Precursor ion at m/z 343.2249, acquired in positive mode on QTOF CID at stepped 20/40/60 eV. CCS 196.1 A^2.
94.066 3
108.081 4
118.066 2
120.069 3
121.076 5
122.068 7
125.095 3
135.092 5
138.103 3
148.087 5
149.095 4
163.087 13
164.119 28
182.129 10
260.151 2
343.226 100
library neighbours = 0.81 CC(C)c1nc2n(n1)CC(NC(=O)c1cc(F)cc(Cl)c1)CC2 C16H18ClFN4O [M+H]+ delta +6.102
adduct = [M+H]+
formula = C18H26N6O
groups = amide; pyrimidine
smiles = CC(C)c1nnc2n1CC(NC(=O)c1cnc(C(C)(C)C)nc1)CC2
